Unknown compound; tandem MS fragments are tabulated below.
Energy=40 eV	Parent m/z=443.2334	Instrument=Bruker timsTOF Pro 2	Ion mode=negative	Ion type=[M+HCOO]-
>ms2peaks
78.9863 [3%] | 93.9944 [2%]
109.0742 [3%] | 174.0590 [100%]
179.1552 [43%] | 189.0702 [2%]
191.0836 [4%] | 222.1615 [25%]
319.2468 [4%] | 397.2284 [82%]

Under [M+HCOO]-, neutral M equals 443.2334 - 44.9982 = 398.2352 Da.
Accurate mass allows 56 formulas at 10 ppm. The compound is C19H34N4O3S (+0.1 ppm, 5 rings plus double bonds).
Peak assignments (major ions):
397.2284 C19H33N4O3S-, loss of formic acid from the adduct (CH2O2)
222.1615 C12H20N3O-, loss of C8H15NO4S
179.1552 C11H19N2-, loss of C9H16N2O5S
174.0590 C7H12NO2S-, loss of C13H23N3O3
Structural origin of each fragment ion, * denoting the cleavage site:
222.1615 *NC(=O)c1cnn(CCC(C)C)c1C(C)C
179.1552 *c1cnn(CCC(C)C)c1C(C)C
174.0590 *CC1CCN(S(C)(=O)=O)CC1
Annotation: CC(C)CCn1ncc(C(=O)NCC2CCN(S(C)(=O)=O)CC2)c1C(C)C, C19H34N4O3S
